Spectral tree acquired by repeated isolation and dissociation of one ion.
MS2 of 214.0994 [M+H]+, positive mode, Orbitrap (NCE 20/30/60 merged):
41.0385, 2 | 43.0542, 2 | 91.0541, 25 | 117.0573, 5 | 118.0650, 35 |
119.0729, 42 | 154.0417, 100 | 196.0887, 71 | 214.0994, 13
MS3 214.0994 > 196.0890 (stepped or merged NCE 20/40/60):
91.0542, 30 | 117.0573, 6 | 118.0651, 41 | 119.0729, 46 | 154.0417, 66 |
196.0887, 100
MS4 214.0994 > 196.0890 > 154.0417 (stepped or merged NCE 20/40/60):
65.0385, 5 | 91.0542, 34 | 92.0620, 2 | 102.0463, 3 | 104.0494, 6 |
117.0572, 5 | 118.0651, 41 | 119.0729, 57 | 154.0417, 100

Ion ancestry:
C11H17ClNO+ -(H2O)-> C11H15ClN+ -(C3H6)-> C8H9ClN+
Formula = C11H16ClNO
Class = Halobenzenes
Smiles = CC(C)NCC(O)c1ccccc1Cl
Name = Clorprenaline
